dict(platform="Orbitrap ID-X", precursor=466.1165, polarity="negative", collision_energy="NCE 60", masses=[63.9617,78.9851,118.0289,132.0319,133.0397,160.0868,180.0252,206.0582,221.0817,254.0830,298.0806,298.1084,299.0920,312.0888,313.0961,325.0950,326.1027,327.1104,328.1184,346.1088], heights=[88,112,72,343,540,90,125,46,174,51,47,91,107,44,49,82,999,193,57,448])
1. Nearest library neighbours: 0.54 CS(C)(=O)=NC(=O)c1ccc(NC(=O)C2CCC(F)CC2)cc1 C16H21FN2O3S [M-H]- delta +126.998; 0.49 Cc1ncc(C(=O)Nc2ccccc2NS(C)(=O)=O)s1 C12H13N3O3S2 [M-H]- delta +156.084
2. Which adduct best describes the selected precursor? [M-H]-
3. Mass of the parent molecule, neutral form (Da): 467.1239
4. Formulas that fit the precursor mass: C20H20F3N5O3S (-0.3 ppm), C22H21ClF3N3O3 (+3.0 ppm), C20H23FN3O7P (-4.3 ppm), C12H28Cl2N7O6P (+4.7 ppm); 158 CHNOPSFCl formulas within 5 ppm
5. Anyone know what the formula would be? C20H20F3N5O3S
6. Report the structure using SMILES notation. CN(c1cccc(CNc2nc(Nc3ccc(O)cc3)ncc2C(F)(F)F)c1)S(C)(=O)=O
